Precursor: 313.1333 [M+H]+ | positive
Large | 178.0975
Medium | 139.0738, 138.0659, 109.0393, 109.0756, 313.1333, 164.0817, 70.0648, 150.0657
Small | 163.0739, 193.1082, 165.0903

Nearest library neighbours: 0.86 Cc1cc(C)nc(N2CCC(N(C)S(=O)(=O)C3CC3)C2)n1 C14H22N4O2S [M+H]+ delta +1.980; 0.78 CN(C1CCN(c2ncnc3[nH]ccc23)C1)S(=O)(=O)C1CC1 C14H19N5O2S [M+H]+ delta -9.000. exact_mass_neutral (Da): 312.1256. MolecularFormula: C13H20N4O3S. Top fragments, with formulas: 178.0975 C9H12N3O+, 139.0738 C6H9N3O+, 138.0659 C6H8N3O+. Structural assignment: COc1ccnc(N2CCC(N(C)S(=O)(=O)C3CC3)C2)n1. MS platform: Orbitrap ID-X. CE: 45% (normalized).
